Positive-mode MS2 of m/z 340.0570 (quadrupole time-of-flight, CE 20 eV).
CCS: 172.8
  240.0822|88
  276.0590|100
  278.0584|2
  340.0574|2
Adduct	[M+H]+
Formula	C16H15ClFNO2S
Rdbe	9
Smiles	c1(C(=O)Nc2cc(CS(C)=O)ccc2Cl)cc(C)ccc1F
Name	N-[2-chloro-5-(methanesulfinylmethyl)phenyl]-2-fluoro-5-methylbenzamide
